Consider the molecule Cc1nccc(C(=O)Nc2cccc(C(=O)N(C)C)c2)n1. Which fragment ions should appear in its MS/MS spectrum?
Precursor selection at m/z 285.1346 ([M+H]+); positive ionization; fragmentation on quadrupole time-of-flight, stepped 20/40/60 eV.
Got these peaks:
Strong [> 30 %]: 285.1351 [C15H17N4O2+] 240.0777 [C13H10N3O2+] 93.0455 [C5H5N2+]
Medium [5–30 %]: 267.1249 [C15H15N4O+] 200.0590 171.0563 [C10H7N2O+] 146.0246 [C8H4NO2+] 118.0296 [C7H4NO+] 90.0345 [C6H4N+] 72.0449 [C3H6NO+]
Weak [≤ 5 %]: 191.0817 [C10H11N2O2+] 148.0765 [C9H10NO+] 143.0612 [C9H7N2+] 116.0502 [C8H6N+] 75.0233 [C6H3+] 66.0344
Ion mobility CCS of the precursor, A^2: 172.2
